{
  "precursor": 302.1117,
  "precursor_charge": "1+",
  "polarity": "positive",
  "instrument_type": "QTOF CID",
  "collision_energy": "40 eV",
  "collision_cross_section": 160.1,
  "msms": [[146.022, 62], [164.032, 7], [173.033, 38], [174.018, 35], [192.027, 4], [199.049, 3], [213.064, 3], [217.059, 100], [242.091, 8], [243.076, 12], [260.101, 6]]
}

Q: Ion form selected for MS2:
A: [M+H]+
Q: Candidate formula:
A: C13H14F3N3O2
Q: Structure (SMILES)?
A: CC(=O)N1CCN(C(=O)c2ccc(C(F)(F)F)cn2)CC1
